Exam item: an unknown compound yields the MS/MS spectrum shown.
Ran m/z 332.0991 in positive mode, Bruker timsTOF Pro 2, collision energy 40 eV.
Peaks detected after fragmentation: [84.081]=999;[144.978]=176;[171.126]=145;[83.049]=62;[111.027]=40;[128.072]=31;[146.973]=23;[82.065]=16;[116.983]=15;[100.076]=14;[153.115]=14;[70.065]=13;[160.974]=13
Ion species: [M+H]+. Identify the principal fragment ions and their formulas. 171.126 C9H17NO2+, 144.978 C5H5OS2+, 84.081 C5H10N+. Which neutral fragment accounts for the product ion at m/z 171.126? C5H5O2S2. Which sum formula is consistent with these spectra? C14H21NO4S2. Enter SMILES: Cc1csc(S(=O)(=O)N2CC(C)(C)OC3(CCOC3)C2)c1.
